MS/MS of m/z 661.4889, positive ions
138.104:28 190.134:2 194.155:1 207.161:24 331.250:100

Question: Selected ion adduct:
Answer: [2M+H]+
Question: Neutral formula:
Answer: C19H30N4O
Question: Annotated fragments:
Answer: 331.250 C19H31N4O+, 207.161 C11H19N4+, 138.104 C7H12N3+
Question: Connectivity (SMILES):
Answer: C1(c2nnc3n2CCCCC3)CCCN1C(=O)CC(C)(C)C1CC1
Question: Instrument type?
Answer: Bruker timsTOF Pro 2
Question: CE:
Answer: 60 eV
Question: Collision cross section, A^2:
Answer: 261.5
